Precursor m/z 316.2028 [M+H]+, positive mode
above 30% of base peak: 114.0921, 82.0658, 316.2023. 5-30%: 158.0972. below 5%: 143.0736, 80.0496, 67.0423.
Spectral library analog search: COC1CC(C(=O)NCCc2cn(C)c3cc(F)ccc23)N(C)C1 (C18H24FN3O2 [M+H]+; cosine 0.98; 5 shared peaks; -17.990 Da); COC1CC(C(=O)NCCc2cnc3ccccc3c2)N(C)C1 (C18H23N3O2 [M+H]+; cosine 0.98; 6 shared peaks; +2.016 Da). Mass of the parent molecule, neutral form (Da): 315.1947. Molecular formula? C18H25N3O2. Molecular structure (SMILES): COC1CC(C(=O)NCCc2c[nH]c3cc(C)ccc23)N(C)C1. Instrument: Bruker timsTOF Pro 2. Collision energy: stepped 20/40/60 eV. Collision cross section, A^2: 172.8.
